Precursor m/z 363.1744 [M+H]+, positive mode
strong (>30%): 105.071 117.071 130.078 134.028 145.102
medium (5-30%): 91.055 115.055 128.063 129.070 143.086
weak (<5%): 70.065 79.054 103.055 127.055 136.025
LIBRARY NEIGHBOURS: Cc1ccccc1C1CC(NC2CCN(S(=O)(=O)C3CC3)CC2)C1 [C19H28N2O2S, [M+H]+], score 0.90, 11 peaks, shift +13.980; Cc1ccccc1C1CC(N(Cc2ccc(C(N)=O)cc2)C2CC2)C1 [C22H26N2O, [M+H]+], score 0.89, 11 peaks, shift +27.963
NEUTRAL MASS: 362.1664
CANDIDATE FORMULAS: C19H26N2O3S (+2.0 ppm), C13H28F2N2O5S (-4.4 ppm), C20H27O4P (+6.7 ppm); 75 CHNOPSFCl formulas within 10 ppm
FORMULA: C19H26N2O3S
FRAGMENTS: 145.102 C11H13+, 134.028 C4H8NO2S+, 105.071 C8H9+
NAME: N-cyclopropyl-2-(1,1-dioxo-1lambda6,2-thiazolidin-2-yl)-N-[3-(2-methylphenyl)cyclobutyl]acetamide
SMILES: c1ccc(C2CC(N(C(=O)CN3CCCS3(=O)=O)C3CC3)C2)c(C)c1
INSTRUMENT: Bruker timsTOF Pro 2
COLLISION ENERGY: 40 eV
CCS: 191.5
